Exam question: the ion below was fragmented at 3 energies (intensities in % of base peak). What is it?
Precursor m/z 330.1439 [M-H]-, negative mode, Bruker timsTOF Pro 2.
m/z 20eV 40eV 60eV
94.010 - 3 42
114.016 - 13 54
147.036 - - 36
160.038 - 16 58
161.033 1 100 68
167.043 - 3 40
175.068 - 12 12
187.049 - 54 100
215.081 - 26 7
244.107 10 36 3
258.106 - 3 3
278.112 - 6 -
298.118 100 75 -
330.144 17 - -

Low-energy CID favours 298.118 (C14H15F3N3O-), whereas high-energy CID favours 187.049 (C8H6F3N2-).
{"fragments": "298.118 C14H15F3N3O-, 244.107 C11H13F3N3-, 215.081 C10H10F3N2-, 187.049 C8H6F3N2-, 175.068 C10H8FN2-, 167.043 C8H5F2N2-, 161.033 C6H4F3N2-, 160.038 C7H5F3N-", "formula": "C15H20F3N3O2", "smiles": "COCCC(=O)N1CCC(Nc2ccc(C(F)(F)F)cn2)CC1"}
